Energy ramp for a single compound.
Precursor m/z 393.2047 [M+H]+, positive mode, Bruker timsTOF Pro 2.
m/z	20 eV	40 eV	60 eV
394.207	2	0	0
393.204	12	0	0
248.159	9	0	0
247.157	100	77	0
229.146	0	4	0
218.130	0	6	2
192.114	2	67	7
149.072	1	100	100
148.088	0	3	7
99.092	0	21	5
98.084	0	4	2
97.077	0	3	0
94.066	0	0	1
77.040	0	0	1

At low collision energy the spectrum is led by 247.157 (C13H19N4O+); at high energy, 149.072 (C8H9N2O+) takes over.
FRAGMENTS	247.157 C13H19N4O+, 192.114 C10H14N3O+, 149.072 C8H9N2O+, 99.092 C5H11N2+
FORMULA	C21H24N6O2
SMILES	O=C(c1[nH]nc2c1CCCC2)N1CCN(Cc2nc(-c3ccccc3)no2)CC1
